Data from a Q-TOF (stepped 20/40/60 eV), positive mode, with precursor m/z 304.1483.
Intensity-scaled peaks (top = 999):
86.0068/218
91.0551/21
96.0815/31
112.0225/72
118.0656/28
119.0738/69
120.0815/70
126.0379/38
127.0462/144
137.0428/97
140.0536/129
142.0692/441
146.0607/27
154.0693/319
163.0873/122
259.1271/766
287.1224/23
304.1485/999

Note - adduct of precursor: [M+H]+. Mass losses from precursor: CH3NO (formamide (or NH3 + CO)) to 259.1271. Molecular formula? C16H21N3OS. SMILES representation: CC(C)(C)c1ncc(CNc2ccc(CC(N)=O)cc2)s1.
